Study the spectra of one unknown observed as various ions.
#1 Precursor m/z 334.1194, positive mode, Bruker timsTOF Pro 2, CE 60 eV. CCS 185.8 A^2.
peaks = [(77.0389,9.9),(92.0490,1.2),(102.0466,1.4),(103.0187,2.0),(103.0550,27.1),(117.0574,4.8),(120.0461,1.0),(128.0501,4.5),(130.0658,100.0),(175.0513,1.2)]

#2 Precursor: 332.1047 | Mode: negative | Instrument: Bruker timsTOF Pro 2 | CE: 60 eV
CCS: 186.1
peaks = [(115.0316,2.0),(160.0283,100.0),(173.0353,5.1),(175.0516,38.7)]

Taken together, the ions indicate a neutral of 333.1121 from 334.1194 as [M+H]+; 333.1120 from 332.1047 as [M-H]-.
{"formula": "C19H15N3O3", "fragments": "from the [M+H]+ precursor, 130.0658 C9H8N+, 128.0501 C9H6N+, 117.0574 C8H7N+, 77.0389 C6H5+", "smiles": "CN1C(=O)c2ccc(NC(=O)Cc3c[nH]c4ccccc34)cc2C1=O"}
